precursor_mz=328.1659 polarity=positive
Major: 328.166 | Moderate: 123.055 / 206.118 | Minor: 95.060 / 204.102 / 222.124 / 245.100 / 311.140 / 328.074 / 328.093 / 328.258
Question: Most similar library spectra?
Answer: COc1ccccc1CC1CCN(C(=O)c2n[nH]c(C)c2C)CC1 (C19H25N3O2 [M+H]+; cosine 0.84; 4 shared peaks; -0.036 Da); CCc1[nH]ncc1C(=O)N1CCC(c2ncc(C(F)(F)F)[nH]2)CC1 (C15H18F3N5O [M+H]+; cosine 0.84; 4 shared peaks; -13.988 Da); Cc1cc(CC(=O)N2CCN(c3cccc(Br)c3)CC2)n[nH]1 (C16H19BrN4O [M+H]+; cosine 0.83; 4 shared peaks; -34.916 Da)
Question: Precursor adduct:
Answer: [M+H]+
Question: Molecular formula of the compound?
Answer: C18H21N3O3
Question: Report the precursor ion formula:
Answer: C18H22N3O3+
Question: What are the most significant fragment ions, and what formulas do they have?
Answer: 206.118 C12H16NO2+, 123.055 C6H7N2O+, 95.060 C5H7N2+
Question: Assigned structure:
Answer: COc1cc2c(cc1OC)CCN(C(=O)c1ccnnc1C)CC2
Question: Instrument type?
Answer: Orbitrap ID-X
Question: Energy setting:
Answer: NCE 20
